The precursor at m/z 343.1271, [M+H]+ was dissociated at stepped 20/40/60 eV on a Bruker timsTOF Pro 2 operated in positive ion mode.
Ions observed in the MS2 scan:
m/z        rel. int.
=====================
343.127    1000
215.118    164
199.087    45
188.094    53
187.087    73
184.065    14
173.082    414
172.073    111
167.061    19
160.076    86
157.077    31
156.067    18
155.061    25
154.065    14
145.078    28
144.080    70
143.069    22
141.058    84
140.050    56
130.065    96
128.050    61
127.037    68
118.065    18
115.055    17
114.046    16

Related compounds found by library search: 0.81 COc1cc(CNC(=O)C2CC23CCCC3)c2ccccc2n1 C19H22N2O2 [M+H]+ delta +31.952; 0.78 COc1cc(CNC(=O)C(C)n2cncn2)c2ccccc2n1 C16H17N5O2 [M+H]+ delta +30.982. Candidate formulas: C19H19FN2OS (-1.1 ppm), C16H17F3N2O3 (+2.0 ppm), C9H20FN6O5P (-5.4 ppm); 78 CHNOPSFCl formulas within 10 ppm. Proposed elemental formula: C16H17F3N2O3. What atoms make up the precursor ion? C16H18F3N2O3+. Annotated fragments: 215.118 C13H15N2O+; 173.082 C11H11NO+; 130.065 C9H8N+. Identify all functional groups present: amide, methoxy, benzene ring, pyridine, trifluoromethyl. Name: N-[(2-methoxyquinolin-4-yl)methyl]-2-(2,2,2-trifluoroethoxy)propanamide. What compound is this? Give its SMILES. C(NC(=O)C(C)OCC(F)(F)F)c1cc(OC)nc2ccccc12.
